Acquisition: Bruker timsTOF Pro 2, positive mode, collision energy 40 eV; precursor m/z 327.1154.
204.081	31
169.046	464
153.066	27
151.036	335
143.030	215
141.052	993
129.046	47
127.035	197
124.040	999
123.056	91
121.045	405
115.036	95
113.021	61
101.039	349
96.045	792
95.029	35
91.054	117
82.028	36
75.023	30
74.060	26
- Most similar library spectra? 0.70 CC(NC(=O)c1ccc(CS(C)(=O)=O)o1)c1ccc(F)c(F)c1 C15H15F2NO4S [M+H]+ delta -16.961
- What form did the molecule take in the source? [M+H]+
- Neutral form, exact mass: 326.1078
- Top-ranked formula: C15H16F2N2O4
- What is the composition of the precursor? C15H17F2N2O4+
- Exercise: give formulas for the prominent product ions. 169.046 C9H7F2O+; 141.052 C8H7F2+; 124.040 C6H6NO2+; 121.045 C8H6F+; 96.045 C5H6NO+
- Suggested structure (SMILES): Cc1cc(CC(=O)NCC(O)COc2ccc(F)c(F)c2)no1
